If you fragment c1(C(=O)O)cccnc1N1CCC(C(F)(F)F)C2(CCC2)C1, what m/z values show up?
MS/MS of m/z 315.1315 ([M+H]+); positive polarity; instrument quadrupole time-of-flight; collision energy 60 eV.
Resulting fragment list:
> 30 %: 78.0339, 93.0450, 106.0288, 109.0451, 115.0356, 121.0404, 127.0357, 147.0556.
Ion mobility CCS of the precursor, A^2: 164.1
